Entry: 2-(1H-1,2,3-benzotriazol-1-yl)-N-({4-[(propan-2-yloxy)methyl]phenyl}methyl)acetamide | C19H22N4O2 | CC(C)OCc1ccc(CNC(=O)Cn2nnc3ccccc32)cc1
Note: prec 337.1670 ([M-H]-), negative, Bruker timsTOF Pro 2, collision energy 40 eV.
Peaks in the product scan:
#1 [77.040, 100]
#2 [104.049, 5]
#3 [116.050, 26]
#4 [118.041, 69]
#5 [118.045, 13]
